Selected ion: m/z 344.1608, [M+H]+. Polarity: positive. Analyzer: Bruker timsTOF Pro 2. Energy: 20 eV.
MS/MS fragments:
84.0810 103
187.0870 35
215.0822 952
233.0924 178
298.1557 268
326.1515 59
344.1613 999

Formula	C18H21N3O4
Smiles	c12ccccc1c(=O)[nH]c(CCCC(=O)NC1(C(=O)O)CCCC1)n2
